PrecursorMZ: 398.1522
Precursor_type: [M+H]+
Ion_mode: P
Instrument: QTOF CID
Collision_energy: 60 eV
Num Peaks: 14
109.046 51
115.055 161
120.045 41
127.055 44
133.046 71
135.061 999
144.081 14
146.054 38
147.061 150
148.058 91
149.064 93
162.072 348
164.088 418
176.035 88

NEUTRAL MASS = 397.1438
PRECURSOR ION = C21H21FN3O4+
FRAGMENTS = 164.088 C10H11FN+, 162.072 C10H9FN+, 135.061 C9H8F+
DIAGNOSTIC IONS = 109.046 = fluorobenzyl
FORMULA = C21H20FN3O4
RDBE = 13
GROUPS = amide; benzene ring; aryl fluoride
SMILES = CC(=O)N1CCC(NC(=O)c2cccc3c2oc(=O)n3C)c2ccc(F)cc2C1
